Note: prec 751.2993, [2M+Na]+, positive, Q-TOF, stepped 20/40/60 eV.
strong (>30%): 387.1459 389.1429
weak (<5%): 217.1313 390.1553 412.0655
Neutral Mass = 364.1554
Formula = C19H25ClN2O3
Smiles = O=C(COc1ccc(Cl)cc1)N1CCC(C(=O)N2CCCCC2)CC1
